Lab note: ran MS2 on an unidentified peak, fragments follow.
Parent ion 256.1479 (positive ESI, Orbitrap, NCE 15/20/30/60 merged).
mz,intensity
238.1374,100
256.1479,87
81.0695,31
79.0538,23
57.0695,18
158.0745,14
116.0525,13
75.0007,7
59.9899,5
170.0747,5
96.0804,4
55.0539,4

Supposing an [M+H]+ ion, M works out to 256.1479 - 1.0073 = 255.1406 Da.
Candidates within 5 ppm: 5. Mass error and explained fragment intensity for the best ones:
C12H21N3OS +0.4 ppm, 100%
C10H23FNO3P +2.6 ppm, 62%
C9H22FN3O2S -4.1 ppm, 66%
C12H21N3OS accounts for the largest share of fragment intensity and is selected (+0.4 ppm, RDBE 4).
Explaining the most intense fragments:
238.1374 C12H20N3S+, loss of water (H2O)
158.0745 C6H12N3S+, loss of C6H10O
81.0695 C6H9+, loss of C6H13N3OS
79.0538 C6H7+, loss of C6H15N3OS
57.0695 C4H9+, loss of C8H13N3OS; butyl cation
Structural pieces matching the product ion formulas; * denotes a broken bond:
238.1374 *C1(CNc2nc(C(C)(C)C)ns2)CCCC1
158.0745 *Nc1nc(C(C)(C)C)ns1
81.0695 *CC1(*)CCCC1
79.0538 *CC1(*)CCCC1
Assigned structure CC(C)(C)c1nsc(NCC2(O)CCCC2)n1; molecular formula C12H21N3OS.
